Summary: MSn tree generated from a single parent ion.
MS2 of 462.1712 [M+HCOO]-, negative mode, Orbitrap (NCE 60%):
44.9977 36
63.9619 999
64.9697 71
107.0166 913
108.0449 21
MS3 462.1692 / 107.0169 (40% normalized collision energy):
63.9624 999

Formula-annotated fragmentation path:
C22H28N3O6S-, minus C19H21N3O4 gives C3H7O2S-
1. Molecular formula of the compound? C21H27N3O4S
2. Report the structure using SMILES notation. CCCS(=O)(=O)N1CCCc2cc(NC(=O)Nc3ccccc3OCC)ccc21
